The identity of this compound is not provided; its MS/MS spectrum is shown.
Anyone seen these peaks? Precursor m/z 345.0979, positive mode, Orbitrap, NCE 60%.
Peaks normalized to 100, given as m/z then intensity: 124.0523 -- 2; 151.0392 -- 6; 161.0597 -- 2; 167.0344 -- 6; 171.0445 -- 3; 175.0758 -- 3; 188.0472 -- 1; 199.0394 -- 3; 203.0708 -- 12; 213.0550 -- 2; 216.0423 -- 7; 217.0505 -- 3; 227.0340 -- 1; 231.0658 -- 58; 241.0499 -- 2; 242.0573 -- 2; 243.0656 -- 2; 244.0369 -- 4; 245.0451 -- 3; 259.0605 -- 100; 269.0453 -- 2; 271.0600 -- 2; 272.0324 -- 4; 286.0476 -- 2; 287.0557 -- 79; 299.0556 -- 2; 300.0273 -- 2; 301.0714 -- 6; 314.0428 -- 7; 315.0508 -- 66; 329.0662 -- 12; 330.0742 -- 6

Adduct [M+H]+ -> M = 345.0979 - 1.0073 = 344.0906 Da
Only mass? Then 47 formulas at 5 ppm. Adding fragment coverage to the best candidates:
C9H18FN4O7P +2.6 ppm, 95%
C18H16O7 +3.0 ppm, 99%
C16H18F2O4S +3.6 ppm, 99%
Tie-break: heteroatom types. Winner C18H16O7 (+3.0 ppm, RDBE 11); runner-up C16H18F2O4S needs more element kinds.
Assigned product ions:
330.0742 C17H14O7+, loss of a methyl radical (CH3)
329.0662 C17H13O7+, loss of CH4
315.0508 C16H11O7+, loss of C2H6
314.0428 C16H10O7+, loss of C2H7
301.0714 C16H13O6+, loss of C2H4O
287.0557 C15H11O6+, loss of C3H6O
Based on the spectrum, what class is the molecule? O-methylated flavonoids
These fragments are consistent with Pachypodol, C18H16O7 (COc1cc(O)c2c(=O)c(OC)c(-c3ccc(O)c(OC)c3)oc2c1).
